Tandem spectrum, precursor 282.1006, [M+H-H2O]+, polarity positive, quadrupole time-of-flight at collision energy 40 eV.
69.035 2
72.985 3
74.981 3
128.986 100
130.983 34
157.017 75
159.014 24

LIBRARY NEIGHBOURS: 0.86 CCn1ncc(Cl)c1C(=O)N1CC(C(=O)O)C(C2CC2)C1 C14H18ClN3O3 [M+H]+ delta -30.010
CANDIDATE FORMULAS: C13H18ClN3O3 (+0.7 ppm), C11H20ClF2N3S (+1.5 ppm), C14H13F4N3 (-2.2 ppm), C9H19FN3O5P (-2.5 ppm), C9H19F2N5S2 (-3.7 ppm); 33 CHNOPSFCl formulas within 10 ppm
FORMULA: C13H18ClN3O3
PRECURSOR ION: C13H17ClN3O2+
SMILES: n1(CC)ncc(Cl)c1C(=O)N(CC(C)C(=O)O)C1CC1
